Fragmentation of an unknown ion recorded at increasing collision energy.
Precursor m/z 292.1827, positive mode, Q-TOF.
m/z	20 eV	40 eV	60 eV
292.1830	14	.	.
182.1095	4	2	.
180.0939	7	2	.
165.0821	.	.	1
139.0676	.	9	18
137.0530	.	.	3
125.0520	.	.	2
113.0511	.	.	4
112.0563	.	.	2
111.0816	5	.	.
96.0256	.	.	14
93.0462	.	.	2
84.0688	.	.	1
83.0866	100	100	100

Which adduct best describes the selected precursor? [M+H]+. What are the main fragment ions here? 139.0676 C7H8FN2+; 96.0256 C5H3FN+; 83.0866 C6H11+. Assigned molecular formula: C16H22FN3O. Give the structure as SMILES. CC1(C(=O)N2CCN(c3cccc(F)n3)CC2)CCCC1.
